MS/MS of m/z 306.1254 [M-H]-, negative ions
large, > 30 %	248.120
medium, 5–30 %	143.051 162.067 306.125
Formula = C18H17N3O2
Smiles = O=C(COc1ccc2ccccc2c1)Nc1cc(C2CC2)n[nH]1
Instrument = Bruker timsTOF Pro 2
Collision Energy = 20 eV
Ccs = 181.5
